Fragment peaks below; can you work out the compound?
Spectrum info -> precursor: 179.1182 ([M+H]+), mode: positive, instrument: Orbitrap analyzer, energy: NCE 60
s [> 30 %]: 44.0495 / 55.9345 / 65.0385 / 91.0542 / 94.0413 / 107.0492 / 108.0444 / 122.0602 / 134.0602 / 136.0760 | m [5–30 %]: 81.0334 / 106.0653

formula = C10H14N2O
name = 1-(4-Hydroxyphenyl)piperazine
smiles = Oc1ccc(N2CCNCC2)cc1
